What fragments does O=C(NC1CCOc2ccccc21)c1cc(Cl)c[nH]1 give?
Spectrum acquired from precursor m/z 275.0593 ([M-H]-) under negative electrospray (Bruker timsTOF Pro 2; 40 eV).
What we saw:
BIG PEAKS [over 30%] | 93.035 [C6H5O-],99.997 [C4H3ClN-],118.030 [C7H4NO-],120.046 [C7H6NO-],143.002 [C5H4ClN2O-]
MID-SIZE PEAKS [5 to 30%] | 148.077 [C9H10NO-]
